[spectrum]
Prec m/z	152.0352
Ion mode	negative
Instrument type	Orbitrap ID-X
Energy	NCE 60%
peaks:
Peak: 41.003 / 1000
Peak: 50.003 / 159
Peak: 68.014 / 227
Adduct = [M-H]-
Neutral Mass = 153.0426
Candidate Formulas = C5H9F2NS (+0.7 ppm), C7H7NO3 (-0.8 ppm)
Formula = C7H7NO3
Fragments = 68.014 C3H2NO-, 50.003 C3N-
Smiles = O=C(O)c1conc1C1CC1
